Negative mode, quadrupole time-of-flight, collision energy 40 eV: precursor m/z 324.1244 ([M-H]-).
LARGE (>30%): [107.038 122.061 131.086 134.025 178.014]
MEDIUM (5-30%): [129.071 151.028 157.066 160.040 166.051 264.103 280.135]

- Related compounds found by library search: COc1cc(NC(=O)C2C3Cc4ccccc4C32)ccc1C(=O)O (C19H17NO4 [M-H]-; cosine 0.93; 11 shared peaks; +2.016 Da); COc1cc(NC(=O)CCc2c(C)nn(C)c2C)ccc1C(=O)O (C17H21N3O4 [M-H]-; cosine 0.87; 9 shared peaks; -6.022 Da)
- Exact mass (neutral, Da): 325.1314
- Candidate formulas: C19H19NO4 (+0.8 ppm), C12H25ClN3O3P (-1.6 ppm), C20H20FNS (+5.0 ppm), C10H18F3N7S (+6.2 ppm), C10H24N5O3PS (-6.4 ppm); 46 CHNOPSFCl formulas within 10 ppm
- What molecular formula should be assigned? C19H19NO4
- Major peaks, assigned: 134.025 C7H4NO2-, 122.061 C7H8NO-, 107.038 C6H5NO-
- What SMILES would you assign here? COc1cc(NC(=O)C2CC2c2cccc(C)c2)ccc1C(=O)O
